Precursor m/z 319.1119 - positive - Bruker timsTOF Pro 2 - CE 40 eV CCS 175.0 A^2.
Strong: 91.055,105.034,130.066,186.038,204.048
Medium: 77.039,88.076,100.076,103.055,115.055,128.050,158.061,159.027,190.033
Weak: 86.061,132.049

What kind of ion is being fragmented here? [M+H]+. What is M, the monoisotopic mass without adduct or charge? 318.1038. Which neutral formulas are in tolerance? C13H19FN2O4S (-1.0 ppm), C16H18N2O3S (+2.5 ppm), C11H24FO5PS (-6.2 ppm); 65 CHNOPSFCl formulas within 10 ppm. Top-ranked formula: C16H18N2O3S. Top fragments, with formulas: 204.048 C11H10NOS+, 190.033 C10H8NOS+, 186.038 C11H8NS+, 158.061 C10H8NO+, 130.066 C9H8N+, 100.076 C5H10NO+, 88.076 C4H10NO+, 77.039 C6H5+. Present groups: amide, thioether, benzene ring, morpholine. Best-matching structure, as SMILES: O=C(CSCc1cc(-c2ccccc2)on1)N1CCOCC1.
